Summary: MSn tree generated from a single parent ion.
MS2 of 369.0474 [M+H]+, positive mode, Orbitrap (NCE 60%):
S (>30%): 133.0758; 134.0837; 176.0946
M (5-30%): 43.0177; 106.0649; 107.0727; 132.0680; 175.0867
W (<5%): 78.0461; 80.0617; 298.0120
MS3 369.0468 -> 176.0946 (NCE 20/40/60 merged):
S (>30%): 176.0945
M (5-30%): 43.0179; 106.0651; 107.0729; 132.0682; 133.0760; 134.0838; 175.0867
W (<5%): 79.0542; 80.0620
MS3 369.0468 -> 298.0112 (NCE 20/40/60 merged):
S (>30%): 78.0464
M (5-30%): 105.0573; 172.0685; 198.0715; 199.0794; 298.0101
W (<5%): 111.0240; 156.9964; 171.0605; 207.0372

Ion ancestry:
C16H15ClFN2O3S+ -(C6H3ClFO2S)-> C10H12N2O+
C16H15ClFN2O3S+ -(C3H5NO)-> C13H10ClFNO2S+
- Give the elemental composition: C16H14ClFN2O3S
- Structure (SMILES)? CC(=O)N1Cc2ccc(NS(=O)(=O)c3cc(F)cc(Cl)c3)cc2C1
